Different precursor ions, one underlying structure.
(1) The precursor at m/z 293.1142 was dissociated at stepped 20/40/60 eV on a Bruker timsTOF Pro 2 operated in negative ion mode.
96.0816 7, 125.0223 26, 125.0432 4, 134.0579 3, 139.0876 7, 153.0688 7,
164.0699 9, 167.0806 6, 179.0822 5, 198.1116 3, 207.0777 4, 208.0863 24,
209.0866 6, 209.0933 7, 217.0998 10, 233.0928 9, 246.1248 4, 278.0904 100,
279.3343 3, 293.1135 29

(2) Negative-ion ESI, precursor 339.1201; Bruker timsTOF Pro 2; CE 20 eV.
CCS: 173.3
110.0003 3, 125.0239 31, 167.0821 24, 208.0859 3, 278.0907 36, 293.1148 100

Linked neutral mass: 294.1215 from 293.1142 as [M-H]-; 294.1219 from 339.1201 as [M+HCOO]-
- Provide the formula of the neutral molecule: C14H18N2O5
- Peak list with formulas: from the [M-H]- precursor, 278.0904 C13H14N2O5-, 233.0928 C12H13N2O3-, 217.0998 C12H13N2O2-, 208.0863 C10H12N2O3-, 164.0699 C9H10NO2-
- Enter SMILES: o1cc(OC)c(=O)cc1C(=O)N1CCCCC1C(=O)NC
